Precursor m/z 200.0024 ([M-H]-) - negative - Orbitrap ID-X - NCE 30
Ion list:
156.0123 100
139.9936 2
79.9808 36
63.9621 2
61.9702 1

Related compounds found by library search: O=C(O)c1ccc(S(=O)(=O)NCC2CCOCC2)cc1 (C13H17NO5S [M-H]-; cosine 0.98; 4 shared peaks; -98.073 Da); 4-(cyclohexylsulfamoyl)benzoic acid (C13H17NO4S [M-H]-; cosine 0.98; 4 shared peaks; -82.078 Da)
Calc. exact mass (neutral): 201.0096
So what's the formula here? C7H7NO4S
What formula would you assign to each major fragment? 156.0123 C6H6NO2S-; 79.9808 H2NO2S-
Which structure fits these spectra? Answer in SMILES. NS(=O)(=O)c1ccc(C(=O)O)cc1
Known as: 4-Sulfamoylbenzoic acid
